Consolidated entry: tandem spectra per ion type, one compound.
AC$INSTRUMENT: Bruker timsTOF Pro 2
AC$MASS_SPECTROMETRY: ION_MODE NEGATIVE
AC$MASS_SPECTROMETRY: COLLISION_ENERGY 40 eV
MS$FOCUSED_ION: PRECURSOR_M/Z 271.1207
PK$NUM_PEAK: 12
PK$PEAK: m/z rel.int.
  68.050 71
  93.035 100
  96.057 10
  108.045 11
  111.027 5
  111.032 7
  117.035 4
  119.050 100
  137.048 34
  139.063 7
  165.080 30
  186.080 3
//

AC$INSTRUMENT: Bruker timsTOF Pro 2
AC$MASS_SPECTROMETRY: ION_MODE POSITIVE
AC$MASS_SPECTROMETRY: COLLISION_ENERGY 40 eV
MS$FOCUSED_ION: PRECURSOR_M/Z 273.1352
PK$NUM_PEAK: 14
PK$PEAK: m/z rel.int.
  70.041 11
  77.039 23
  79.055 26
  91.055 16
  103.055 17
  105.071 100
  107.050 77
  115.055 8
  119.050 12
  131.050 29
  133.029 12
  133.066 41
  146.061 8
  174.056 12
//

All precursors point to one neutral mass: 272.1280 from 271.1207 as [M-H]-, 272.1279 from 273.1352 as [M+H]+.
{"formula": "C14H16N4O2", "fragments": "from the [M+H]+ precursor, 133.066 C9H9O+; 131.050 C9H7O+; 107.050 C7H7O+; 105.071 C8H9+; 79.055 C6H7+", "smiles": "CCn1nncc1C(=O)NCC1Cc2ccccc2O1", "name": "N-[(2,3-dihydro-1-benzofuran-2-yl)methyl]-1-ethyl-1H-1,2,3-triazole-5-carboxamide"}
